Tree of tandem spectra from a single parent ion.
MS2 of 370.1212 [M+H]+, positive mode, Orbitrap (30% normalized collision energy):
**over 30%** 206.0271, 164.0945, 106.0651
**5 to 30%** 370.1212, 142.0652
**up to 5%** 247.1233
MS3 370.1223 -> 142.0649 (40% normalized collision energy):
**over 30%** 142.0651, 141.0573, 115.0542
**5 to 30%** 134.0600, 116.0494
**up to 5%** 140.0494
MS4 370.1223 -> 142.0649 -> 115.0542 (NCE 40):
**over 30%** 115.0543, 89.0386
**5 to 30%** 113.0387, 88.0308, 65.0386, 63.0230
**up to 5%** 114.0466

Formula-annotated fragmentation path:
C19H20N3O3S+ -(C9H12N2O3S)-> C10H8N+ -(CHN)-> C9H7+
1. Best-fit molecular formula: C19H19N3O3S
2. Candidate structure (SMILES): CNC(=O)Cc1ccc(NS(=O)(=O)c2c(C)ccc3cccnc23)cc1
